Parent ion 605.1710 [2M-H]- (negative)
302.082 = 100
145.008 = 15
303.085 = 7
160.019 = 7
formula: C11H17N3O5S
precursor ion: C22H33N6O10S2-
smiles: Cn1nccc1S(=O)(=O)NC(C(=O)O)C1CCOCC1
instrument: Bruker timsTOF Pro 2
collision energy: 40 eV
ccs: 225.0
